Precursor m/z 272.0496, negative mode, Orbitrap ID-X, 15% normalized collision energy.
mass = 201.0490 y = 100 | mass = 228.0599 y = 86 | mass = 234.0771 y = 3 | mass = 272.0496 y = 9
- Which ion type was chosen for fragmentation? [M-H]-
- Possible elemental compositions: C13H11N3O2S (-1.2 ppm), C7H10F3N3O5 (-1.4 ppm), C10H9F2N3O4 (+2.8 ppm), C8H14F2NO5P (-3.3 ppm), C8H14F3N3S2 (-4.6 ppm); 18 CHNOPSFCl formulas within 5 ppm
- Give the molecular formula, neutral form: C13H11N3O2S
- Which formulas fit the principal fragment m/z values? 228.0599 C12H10N3S-
- What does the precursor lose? CO2 (carbon dioxide) to 228.0599
- Structure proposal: Cc1ncsc1-c1nc2ccccc2n1CC(=O)O
- Name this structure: 2-[2-(4-methyl-1,3-thiazol-5-yl)-1H-1,3-benzodiazol-1-yl]acetic acid
